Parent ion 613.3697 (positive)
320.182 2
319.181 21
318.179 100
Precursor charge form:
[2M+Na]+
Which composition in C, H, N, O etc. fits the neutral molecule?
C15H25N3O3
Which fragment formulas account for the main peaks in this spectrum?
318.179 C15H25N3NaO3+
Unsaturation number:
5
Instrument:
Bruker timsTOF Pro 2
Energy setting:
20 eV
Collision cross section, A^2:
253.5
